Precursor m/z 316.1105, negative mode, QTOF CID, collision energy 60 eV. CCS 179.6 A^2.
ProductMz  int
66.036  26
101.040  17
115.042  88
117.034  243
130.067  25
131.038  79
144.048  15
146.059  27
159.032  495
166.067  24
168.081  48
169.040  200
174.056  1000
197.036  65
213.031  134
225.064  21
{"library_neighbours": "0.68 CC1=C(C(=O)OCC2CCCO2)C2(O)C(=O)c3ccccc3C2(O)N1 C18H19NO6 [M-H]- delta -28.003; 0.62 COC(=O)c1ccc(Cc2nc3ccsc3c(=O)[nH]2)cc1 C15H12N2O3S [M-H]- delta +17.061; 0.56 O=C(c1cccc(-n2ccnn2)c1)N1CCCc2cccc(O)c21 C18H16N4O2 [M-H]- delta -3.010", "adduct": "[M-H]-", "formula": "C16H16FN3O3", "smiles": "Cn1cc(C(=O)N2CC(F)CC2C(N)=O)c2ccccc2c1=O"}
